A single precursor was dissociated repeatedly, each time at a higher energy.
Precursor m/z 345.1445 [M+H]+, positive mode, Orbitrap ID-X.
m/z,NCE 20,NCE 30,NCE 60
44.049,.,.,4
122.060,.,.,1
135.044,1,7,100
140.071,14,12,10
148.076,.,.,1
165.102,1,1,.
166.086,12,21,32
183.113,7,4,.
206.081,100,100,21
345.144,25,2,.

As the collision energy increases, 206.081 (C11H12NO3+) gives way to 135.044 (C8H7O2+) as the dominant ion.
FRAGMENTS: 206.081 C11H12NO3+, 166.086 C9H12NO2+, 140.071 C7H10NO2+, 135.044 C8H7O2+
FORMULA: C18H20N2O5
NAME: 2-(benzo[d][1,3]dioxol-5-yl)-N-(2-(4-methoxy-6-methyl-2-oxopyridin-1(2H)-yl)ethyl)acetamide
SMILES: COc1cc(C)n(CCNC(=O)Cc2ccc3c(c2)OCO3)c(=O)c1
